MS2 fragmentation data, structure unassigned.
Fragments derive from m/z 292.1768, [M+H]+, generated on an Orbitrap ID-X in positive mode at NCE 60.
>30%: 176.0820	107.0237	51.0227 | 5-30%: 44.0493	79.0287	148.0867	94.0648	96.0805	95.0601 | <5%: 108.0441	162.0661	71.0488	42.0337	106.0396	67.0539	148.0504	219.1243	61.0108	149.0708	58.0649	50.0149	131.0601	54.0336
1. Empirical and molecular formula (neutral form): C14H21N5O2
2. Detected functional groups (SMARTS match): amide; tertiary amine; piperidine
3. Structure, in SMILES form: CN(C)C(=O)CN1CCC(NC(=O)c2ccnnc2)CC1
